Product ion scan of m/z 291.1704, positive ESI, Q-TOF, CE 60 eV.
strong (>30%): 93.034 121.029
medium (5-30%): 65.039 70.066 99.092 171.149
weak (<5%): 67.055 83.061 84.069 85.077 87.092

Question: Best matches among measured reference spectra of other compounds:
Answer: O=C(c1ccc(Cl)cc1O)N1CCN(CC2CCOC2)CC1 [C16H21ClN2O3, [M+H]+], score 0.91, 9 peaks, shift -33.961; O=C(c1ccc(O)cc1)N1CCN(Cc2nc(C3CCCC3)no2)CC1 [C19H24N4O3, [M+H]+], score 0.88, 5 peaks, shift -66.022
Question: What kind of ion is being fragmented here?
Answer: [M+H]+
Question: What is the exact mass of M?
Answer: 290.1630
Question: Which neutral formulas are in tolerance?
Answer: C16H22N2O3 (+0.3 ppm), C11H23ClN6O (+3.2 ppm), C15H27ClO3 (-6.0 ppm), C16H25ClF2 (+6.3 ppm), C16H22F4 (-9.1 ppm); 15 CHNOPSFCl formulas within 10 ppm
Question: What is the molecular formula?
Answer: C16H22N2O3
Question: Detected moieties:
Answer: amide; phenol; tertiary amine; benzene ring; piperazine
Question: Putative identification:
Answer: 2-{4-[(oxolan-3-yl)methyl]piperazine-1-carbonyl}phenol
Question: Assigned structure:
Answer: O=C(c1ccccc1O)N1CCN(CC2CCOC2)CC1
